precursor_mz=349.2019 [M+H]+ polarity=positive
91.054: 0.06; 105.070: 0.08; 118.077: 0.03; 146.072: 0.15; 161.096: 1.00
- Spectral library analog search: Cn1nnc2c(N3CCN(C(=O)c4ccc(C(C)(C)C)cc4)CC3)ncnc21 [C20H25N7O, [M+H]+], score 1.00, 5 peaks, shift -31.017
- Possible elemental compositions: C11H22F2N10O (0.0 ppm), C13H25F5N4O (-0.7 ppm), C21H24N4O (-1.1 ppm), C13H26ClFN8 (-1.9 ppm), C18H30F2O2S (+3.3 ppm); 16 CHNOPSFCl formulas within 5 ppm
- Molecular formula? C21H24N4O
- What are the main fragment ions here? 161.096 C11H13O+, 105.070 C8H9+, 91.054 C7H7+
- SMILES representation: Nc1nc(-c2ccc(C)c(C)c2)nn1C(=O)c1ccc(C(C)(C)C)cc1
- MS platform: Orbitrap ID-X
- Energy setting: NCE 60%
